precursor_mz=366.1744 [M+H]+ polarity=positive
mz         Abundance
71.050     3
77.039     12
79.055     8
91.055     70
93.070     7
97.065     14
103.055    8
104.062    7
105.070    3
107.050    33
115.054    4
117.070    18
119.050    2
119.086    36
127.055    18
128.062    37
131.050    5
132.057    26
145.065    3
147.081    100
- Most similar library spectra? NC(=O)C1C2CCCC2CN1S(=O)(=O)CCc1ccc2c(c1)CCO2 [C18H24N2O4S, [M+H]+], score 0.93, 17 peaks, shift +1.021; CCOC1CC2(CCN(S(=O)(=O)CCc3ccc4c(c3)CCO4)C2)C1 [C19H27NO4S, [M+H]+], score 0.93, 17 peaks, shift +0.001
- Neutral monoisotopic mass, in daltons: 365.1661
- Which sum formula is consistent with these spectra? C19H27NO4S
- Ion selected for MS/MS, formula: C19H28NO4S+
- Are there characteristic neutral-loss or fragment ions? 107.050 = hydroxybenzyl, 91.055 = benzyl/tropylium, 77.039 = phenyl
- How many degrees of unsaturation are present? 7
- Give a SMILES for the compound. CC1(C)CN(S(=O)(=O)CCc2ccc3c(c2)CCO3)C1C1CCCO1
- Instrument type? Bruker timsTOF Pro 2
- Collision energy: 60 eV
- Collision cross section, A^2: 175.8
